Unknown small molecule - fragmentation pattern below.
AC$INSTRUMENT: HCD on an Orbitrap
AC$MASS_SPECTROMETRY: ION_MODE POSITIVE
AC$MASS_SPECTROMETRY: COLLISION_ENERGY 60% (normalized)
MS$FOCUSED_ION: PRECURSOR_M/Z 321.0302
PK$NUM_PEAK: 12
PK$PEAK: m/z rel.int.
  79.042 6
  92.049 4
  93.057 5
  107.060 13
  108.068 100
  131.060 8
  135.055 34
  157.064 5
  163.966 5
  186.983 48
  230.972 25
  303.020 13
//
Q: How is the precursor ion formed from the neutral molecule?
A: [M+H]+
Q: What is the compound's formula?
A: C14H10Cl2N4O
Q: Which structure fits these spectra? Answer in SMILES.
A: c1c(C(=O)NCc2ccncc2)nc2c(Cl)cc(Cl)cn12
Q: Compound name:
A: 6,8-dichloro-N-(4-pyridinylmethyl)imidazo[1,2-a]pyridine-2-carboxamide
